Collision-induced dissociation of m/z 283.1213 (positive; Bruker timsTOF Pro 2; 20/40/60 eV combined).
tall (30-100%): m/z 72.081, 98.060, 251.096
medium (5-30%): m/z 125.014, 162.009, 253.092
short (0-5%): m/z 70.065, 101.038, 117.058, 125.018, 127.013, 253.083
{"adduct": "[M+H]+", "neutral_mass": "282.1135", "precursor_ion": "C14H20ClN2O2+", "fragments": "251.096 C13H16ClN2O+, 98.060 C5H8NO+, 72.081 C4H10N+", "neutral_losses": "CH4O (methanol) to 251.096", "formula": "C14H19ClN2O2", "rdbe": "6", "groups": "methoxy; urea; benzene ring; aryl chloride", "smiles": "COC(CNC(=O)N(C)C1CC1)c1ccc(Cl)cc1"}
